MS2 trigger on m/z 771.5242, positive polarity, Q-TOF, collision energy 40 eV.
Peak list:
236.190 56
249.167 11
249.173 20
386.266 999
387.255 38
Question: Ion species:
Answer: [2M+H]+
Question: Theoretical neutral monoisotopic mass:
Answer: 385.2590
Question: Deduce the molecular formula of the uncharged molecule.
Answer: C20H31N7O
Question: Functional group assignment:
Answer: amide, tertiary amine, piperazine, pyrazole
Question: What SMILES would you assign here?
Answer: Cc1nn(C)c(C)c1CC(=O)N1CCN(Cc2nnc3n2CCCCC3)CC1
